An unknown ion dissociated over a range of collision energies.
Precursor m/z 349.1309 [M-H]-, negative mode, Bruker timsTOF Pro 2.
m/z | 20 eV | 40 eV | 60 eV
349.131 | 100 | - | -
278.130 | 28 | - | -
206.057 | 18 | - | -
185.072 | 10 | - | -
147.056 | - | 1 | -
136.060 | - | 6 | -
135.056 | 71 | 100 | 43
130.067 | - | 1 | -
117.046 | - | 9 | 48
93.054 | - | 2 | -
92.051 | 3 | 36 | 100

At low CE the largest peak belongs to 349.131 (C19H17N4O3-); by high CE, 92.051 (C6H6N-) is largest.
{"fragments": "278.130 C17H16N3O-; 206.057 C9H8N3O3-; 135.056 C7H7N2O-; 117.046 C7H5N2-; 92.051 C6H6N-", "formula": "C19H18N4O3", "smiles": "O=C(Nc1ccc(C(N)=O)cc1)C(=O)NCCc1c[nH]c2ccccc12"}
